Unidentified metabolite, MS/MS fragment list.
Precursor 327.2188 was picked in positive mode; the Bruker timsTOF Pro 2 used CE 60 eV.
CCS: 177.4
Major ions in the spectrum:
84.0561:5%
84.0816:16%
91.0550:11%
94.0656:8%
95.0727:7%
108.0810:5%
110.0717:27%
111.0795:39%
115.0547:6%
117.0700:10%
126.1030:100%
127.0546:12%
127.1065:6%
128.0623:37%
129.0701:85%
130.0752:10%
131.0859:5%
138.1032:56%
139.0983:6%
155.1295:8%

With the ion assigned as [M+H]+, the free molecule has mass 327.2188 - 1.0073 = 326.2115.
formula_candidates=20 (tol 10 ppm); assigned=C19H26N4O; error=+2.6 ppm; rdbe=9
Explaining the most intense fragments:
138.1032 C7H12N3+, loss of C12H15NO
129.0701 C10H9+, loss of C9H18N4O
128.0623 C10H8+, loss of C9H19N4O
126.1030 C6H12N3+, loss of C13H15NO
111.0795 C7H11O+, loss of C12H16N4
Fragments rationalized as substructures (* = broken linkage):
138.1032 *Cc1nnc(C(C)C)n1C
129.0701 *C1CCc2ccccc2C1
126.1030 *c1nnc(C(C)C)n1C
Annotation: CC(C)c1nnc(CNC(=O)CC2CCc3ccccc3C2)n1C, C19H26N4O
